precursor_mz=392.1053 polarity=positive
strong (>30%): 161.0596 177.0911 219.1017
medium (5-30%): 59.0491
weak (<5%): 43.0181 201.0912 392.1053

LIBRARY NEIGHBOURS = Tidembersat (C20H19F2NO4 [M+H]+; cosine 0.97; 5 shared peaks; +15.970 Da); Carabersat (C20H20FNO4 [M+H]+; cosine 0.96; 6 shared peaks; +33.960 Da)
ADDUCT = [M+H]+
NEUTRAL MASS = 391.0987
FORMULA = C20H19ClFNO4
FRAGMENTS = 219.1017 C13H15O3+; 177.0911 C11H13O2+; 161.0596 C10H9O2+; 59.0491 C3H7O+
RDBE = 11
CLASS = Benzopyrans / 1-benzopyrans
NAME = Tonabersat
SMILES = CC(=O)c1ccc2c(c1)C(NC(=O)c1ccc(F)c(Cl)c1)C(O)C(C)(C)O2
INSTRUMENT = Orbitrap ID-X
COLLISION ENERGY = NCE 15%
